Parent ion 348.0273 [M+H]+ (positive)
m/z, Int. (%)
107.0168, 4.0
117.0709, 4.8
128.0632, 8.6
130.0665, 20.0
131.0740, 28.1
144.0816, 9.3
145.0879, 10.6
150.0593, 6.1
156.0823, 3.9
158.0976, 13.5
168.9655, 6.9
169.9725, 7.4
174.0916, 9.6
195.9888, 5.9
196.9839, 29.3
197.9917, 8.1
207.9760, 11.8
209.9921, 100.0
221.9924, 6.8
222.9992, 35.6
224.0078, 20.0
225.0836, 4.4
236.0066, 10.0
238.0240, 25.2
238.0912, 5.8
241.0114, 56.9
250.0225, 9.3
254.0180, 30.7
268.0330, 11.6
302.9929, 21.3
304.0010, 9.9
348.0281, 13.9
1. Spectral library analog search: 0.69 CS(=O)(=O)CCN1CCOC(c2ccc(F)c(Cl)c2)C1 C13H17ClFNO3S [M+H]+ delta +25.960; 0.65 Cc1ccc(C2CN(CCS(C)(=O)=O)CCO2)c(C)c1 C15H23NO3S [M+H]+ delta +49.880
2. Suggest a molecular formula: C13H18BrNO3S
3. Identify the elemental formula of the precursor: C13H19BrNO3S+
4. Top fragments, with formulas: 302.9929 C11H14BrNO2S+; 254.0180 C11H13BrNO+; 238.0240 C11H13BrN+; 224.0078 C10H11BrN+; 222.9992 C10H10BrN+; 209.9921 C9H9BrN+; 196.9839 C8H8BrN+; 131.0740 C9H9N+
5. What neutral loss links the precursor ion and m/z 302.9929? C2H5O
6. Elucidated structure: CS(=O)(=O)CCN1CCOC(c2ccc(Br)cc2)C1
7. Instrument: Bruker timsTOF Pro 2
8. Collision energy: 40 eV
9. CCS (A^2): 174.1
